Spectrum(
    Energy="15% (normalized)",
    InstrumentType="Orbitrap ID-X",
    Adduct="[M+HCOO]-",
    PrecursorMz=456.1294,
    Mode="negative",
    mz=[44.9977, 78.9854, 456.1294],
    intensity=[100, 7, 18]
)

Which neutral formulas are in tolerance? C12H27F2N3O6S2 (+0.6 ppm), C15H23F6NO3S (+2.2 ppm), C17H24F3NO5S (-3.7 ppm), C19H22FNO8 (-4.3 ppm); 86 CHNOPSFCl formulas within 5 ppm
Determine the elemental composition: C17H24F3NO5S
Functional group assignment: alcohol, sulfonamide, benzene ring, trifluoromethyl
Inferred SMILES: CN(C1c2cc(OCCCC(F)(F)F)ccc2OC(C)(C)C1O)S(C)(=O)=O
